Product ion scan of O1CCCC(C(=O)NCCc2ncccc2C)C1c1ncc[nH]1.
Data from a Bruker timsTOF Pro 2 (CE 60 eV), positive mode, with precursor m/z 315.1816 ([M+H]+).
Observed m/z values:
81.0454 156 C4H5N2+
82.0532 77 C4H6N2+
92.0498 428 C6H6N+
106.0525 105 C6H6N2+
107.0605 278 C6H7N2+
108.0707 205
111.0443 141 C6H7O2+
119.0608 95 C7H7N2+
120.0811 999 C8H10N+
133.0763 212 C8H9N2+
135.0920 113 C8H11N2+
153.1027 68 C8H13N2O+
